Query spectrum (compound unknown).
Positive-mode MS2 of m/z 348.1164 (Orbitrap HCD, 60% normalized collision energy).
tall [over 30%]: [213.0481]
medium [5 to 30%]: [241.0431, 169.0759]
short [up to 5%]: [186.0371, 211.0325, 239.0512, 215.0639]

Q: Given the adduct [M+H]+, what is the neutral mass? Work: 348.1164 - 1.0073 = 347.1091 Da.
Formula: C20H17N3OS, -0.3 ppm, RDBE 14 (one of 39 candidates at 5 ppm).
Fragments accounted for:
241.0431 C13H9N2OS+, loss of C7H9N
213.0481 C12H9N2S+, loss of C8H9NO
Candidate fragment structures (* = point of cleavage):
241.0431 *C(=O)c1sc2nc3c(C)cccc3cc2c1N
213.0481 *c1sc2nc3c(C)cccc3cc2c1N
Annotation: Cc1cccc2cc3c(N)c(C(=O)NCc4ccccc4)sc3nc12, C20H17N3OS
